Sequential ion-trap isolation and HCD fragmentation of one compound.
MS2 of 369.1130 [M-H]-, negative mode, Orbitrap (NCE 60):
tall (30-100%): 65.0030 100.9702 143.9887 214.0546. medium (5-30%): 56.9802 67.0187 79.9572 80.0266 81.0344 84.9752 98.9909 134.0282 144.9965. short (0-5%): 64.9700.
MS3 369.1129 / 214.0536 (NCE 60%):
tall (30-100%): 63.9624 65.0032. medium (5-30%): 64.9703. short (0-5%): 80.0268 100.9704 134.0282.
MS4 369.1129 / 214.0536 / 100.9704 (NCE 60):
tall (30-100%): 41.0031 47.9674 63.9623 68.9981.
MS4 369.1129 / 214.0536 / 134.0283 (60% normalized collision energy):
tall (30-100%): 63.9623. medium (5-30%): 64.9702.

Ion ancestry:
C16H21N2O6S-, minus C7H9NO3 gives C9H12NO3S-, minus C6H11NO gives C3HO2S-
C16H21N2O6S-, minus C7H9NO3 gives C9H12NO3S-, minus C5H4O gives C4H8NO2S-
Based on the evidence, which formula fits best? C16H22N2O6S
Q: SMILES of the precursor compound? Cc1oc(C(=O)N2CCCC(C(=O)O)C2)cc1S(=O)(=O)N1CCCC1
